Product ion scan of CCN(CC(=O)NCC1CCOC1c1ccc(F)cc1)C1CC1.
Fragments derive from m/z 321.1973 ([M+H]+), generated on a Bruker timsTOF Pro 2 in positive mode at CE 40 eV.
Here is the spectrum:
Masse 70.0651, Int. 7; Masse 98.0969, Int. 100; Masse 146.0528, Int. 7; Masse 161.0766, Int. 4
CCS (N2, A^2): 174.6
